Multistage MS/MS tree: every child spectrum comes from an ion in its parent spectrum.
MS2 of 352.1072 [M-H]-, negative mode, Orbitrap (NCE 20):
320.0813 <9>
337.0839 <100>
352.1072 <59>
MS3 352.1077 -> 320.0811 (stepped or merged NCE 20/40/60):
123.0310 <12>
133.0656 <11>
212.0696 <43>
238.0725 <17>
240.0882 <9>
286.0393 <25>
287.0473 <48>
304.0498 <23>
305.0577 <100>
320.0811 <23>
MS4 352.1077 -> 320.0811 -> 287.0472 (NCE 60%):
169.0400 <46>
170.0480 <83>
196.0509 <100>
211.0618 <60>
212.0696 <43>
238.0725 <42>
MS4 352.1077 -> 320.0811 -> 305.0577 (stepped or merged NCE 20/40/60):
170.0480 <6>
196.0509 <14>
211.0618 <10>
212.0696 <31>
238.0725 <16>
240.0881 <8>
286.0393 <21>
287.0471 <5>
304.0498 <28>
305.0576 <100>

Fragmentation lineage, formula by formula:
C14H18N5O4S- -(CH4O)-> C13H14N5O3S- -(CH5O)-> C12H9N5O2S-
C14H18N5O4S- -(CH4O)-> C13H14N5O3S- -(CH3)-> C12H11N5O3S-
Q: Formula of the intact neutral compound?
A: C14H19N5O4S
Q: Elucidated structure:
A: COc1cc(C(C)C)c(Oc2cnc(N)nc2N)cc1S(N)(=O)=O
Q: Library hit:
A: Gefapixant
